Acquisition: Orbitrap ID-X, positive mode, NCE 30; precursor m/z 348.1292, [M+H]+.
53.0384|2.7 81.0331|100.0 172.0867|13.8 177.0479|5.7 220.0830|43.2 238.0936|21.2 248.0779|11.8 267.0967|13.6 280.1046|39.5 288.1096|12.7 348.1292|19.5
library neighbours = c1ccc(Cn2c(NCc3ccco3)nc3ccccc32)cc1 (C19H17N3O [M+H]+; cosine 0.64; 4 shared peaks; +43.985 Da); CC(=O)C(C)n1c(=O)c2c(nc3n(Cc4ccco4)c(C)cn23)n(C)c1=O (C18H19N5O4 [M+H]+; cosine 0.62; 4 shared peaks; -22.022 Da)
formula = C15H17N5O5
fragments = 280.1046 C11H14N5O4+, 220.0830 C9H10N5O2+, 81.0331 C5H5O+
smiles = COC(=O)Cn1c(NCc2ccco2)nc2c1c(=O)n(C)c(=O)n2C
